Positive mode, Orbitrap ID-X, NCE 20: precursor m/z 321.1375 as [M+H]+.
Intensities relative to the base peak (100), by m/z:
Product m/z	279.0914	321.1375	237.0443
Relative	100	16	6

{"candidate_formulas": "C15H20N4O2S (-1.5 ppm), C16H26Cl2O2 (-2.4 ppm), C9H23Cl2FN6O (+2.4 ppm), C10H23F2N2O5P (-3.3 ppm), C23H16N2 (-3.5 ppm); 23 CHNOPSFCl formulas within 5 ppm", "formula": "C15H20N4O2S", "rdbe": "8", "smiles": "CCCSc1n[nH]c(=O)nc1Nc1ccccc1OC(C)C"}
